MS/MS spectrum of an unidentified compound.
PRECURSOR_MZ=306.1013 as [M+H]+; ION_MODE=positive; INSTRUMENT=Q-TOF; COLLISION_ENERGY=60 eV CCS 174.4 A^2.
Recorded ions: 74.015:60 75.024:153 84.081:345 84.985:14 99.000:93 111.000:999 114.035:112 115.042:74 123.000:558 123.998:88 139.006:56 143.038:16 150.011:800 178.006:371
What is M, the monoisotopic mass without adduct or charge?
305.0931
What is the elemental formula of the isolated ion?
C15H17ClN3O2+
Product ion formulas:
178.006 C9H5ClNO+, 150.011 C8H5ClN+, 115.042 C8H5N+, 114.035 C8H4N+, 111.000 C6H4Cl+, 84.081 C5H10N+, 75.024 C6H3+, 74.015 C6H2+
Can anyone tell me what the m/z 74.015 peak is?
C6H2+
Which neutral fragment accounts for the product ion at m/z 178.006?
C6H12N2O
Motif-indicating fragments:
84.081 = tetrahydropyridinium (piperidine type)
What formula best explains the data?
C15H16ClN3O2
RDBE:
9
Substructures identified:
amide; primary amine; benzene ring; piperidine; aryl chloride
Report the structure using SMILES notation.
NC1CCCN(C(=O)c2conc2-c2ccc(Cl)cc2)C1
